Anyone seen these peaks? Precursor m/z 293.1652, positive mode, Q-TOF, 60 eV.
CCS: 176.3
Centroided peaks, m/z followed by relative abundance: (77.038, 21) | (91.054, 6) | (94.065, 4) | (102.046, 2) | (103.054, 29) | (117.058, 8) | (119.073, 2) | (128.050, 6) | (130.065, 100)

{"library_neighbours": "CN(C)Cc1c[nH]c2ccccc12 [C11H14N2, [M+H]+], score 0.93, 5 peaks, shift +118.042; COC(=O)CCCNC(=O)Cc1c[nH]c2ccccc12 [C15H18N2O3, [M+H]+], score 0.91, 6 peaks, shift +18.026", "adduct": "[M+H]+", "neutral_mass": "292.1576", "candidate_formulas": "C19H20N2O (+1.2 ppm), C11H21F5N2O (+1.8 ppm), C18H25ClO (-5.0 ppm), C12H17FN8 (+6.5 ppm); 16 CHNOPSFCl formulas within 10 ppm", "formula": "C19H20N2O", "precursor_ion": "C19H21N2O+", "rdbe": "11", "name": "2-(1H-indol-3-yl)-N-[4-(propan-2-yl)phenyl]acetamide", "smiles": "CC(C)c1ccc(NC(=O)Cc2c[nH]c3ccccc23)cc1"}
